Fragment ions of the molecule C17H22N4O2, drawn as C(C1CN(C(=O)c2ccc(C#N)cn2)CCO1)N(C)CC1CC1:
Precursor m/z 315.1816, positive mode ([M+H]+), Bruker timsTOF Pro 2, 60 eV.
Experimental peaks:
strong (>30%): 103.0298 [C6H3N2+]
medium (5-30%): 130.0405 [C7H4N3+] 121.0407 [C6H5N2O+] 76.0196 [C5H2N+] 70.0662 [C4H8N+]
weak (<5%): 131.0248 [C7H3N2O+] 174.0664 [C9H8N3O+] 105.0448 [C6H5N2+]
Collision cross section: 177.3
